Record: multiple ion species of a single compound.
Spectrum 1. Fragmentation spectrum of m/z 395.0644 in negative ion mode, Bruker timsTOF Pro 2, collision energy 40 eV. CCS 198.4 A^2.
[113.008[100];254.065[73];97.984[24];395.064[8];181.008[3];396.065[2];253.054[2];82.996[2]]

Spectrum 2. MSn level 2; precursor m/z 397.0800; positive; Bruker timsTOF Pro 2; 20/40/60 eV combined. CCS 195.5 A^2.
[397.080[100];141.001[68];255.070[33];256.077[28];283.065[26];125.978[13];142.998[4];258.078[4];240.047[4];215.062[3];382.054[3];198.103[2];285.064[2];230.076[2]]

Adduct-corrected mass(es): 396.0717 from 395.0644 as [M-H]-; 396.0727 from 397.0800 as [M+H]+.
Elemental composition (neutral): C19H16N4O2S2. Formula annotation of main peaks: from the [M+H]+ precursor, 283.065 C14H11N4OS+, 255.070 C13H11N4S+, 141.001 C6H5O2S+. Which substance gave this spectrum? 3-methoxy-N-[5-(1-methyl-1H-imidazol-2-yl)-4-phenyl-1,3-thiazol-2-yl]thiophene-2-carboxamide. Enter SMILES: c1ccc(-c2nc(NC(=O)c3sccc3OC)sc2-c2nccn2C)cc1.
